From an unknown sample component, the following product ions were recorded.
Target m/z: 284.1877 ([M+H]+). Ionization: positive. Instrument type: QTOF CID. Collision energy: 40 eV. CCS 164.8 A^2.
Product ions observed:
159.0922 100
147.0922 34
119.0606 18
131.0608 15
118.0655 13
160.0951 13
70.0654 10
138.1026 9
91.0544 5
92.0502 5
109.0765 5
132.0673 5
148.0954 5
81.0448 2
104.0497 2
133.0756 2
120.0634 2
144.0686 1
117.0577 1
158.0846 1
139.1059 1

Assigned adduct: [M+H]+. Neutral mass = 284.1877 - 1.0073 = 283.1804 Da.
Neutral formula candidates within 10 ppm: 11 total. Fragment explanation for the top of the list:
C13H22FN5O -1.5 ppm, 40%
C16H21N5 +2.6 ppm, 87%
C15H26ClN3 -3.9 ppm, 12%
C15H25NO4 +7.3 ppm, 6%
C13H25N5S -9.3 ppm, 40%
Result: C16H21N5 explains the most MS/MS signal at +2.6 ppm, RDBE 9.
How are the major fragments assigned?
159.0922 C10H11N2+, loss of C6H11N3
147.0922 C9H11N2+, loss of C7H11N3
138.1026 C7H12N3+, loss of C9H10N2
131.0608 C8H7N2+, loss of C8H15N3
119.0606 C7H7N2+, loss of C9H15N3
92.0502 C6H6N+, loss of C10H16N4
70.0654 C4H8N+, loss of C12H14N4
Substructures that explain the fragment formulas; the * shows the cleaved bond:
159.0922 *Cc1nc2ccccc2n1CC
147.0922 *c1nc2ccccc2n1CC
138.1026 *CNC(C)Cn1cccn1
119.0606 *c1nc2ccccc2n1*
Match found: C16H21N5 / CCn1c(CNC(C)Cn2cccn2)nc2ccccc21
